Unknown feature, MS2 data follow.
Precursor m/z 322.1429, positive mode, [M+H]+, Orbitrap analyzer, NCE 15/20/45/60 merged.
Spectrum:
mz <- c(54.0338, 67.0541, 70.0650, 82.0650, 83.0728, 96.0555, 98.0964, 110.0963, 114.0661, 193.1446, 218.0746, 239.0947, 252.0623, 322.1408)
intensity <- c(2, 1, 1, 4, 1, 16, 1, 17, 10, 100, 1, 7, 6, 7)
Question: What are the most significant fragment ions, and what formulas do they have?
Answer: 239.0947 C12H16ClN2O+, 193.1446 C10H17N4+, 110.0963 C7H12N+, 96.0555 C4H6N3+, 82.0650 C5H8N+
Question: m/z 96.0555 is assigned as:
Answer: C4H6N3+
Question: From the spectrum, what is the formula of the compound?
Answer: C15H20ClN5O
Question: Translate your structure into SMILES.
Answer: Cn1ncnc1CN1CCC(COc2ccncc2Cl)CC1
